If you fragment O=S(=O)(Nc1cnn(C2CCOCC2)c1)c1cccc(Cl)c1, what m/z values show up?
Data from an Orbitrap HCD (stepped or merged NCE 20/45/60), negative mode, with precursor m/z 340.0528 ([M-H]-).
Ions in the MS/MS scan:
  (111.0001,5)
  (126.9950,2)
  (174.9617,86)
  (191.0246,5)
  (254.9864,17)
  (255.9943,11)
  (340.0523,100)
